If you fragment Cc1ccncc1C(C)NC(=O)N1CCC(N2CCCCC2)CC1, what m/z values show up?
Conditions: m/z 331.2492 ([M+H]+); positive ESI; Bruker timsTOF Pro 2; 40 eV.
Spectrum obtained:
**> 30 %** 120.0820 163.0875
**5–30 %** 84.0814 86.0972 124.1131 167.1192 169.1709
**≤ 5 %** 127.0874 195.1499
